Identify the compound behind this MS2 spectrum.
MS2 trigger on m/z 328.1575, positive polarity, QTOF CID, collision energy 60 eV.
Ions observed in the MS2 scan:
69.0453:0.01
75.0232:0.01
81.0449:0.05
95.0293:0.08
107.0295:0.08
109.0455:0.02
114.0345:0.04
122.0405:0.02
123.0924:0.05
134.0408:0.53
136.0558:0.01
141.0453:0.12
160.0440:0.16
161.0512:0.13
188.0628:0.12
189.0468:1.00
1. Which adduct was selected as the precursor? [M+H]+
2. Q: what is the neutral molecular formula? C17H18FN5O
3. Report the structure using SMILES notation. CC(CNC(=O)c1ccn(-c2ccc(F)cc2)n1)Cn1cccn1
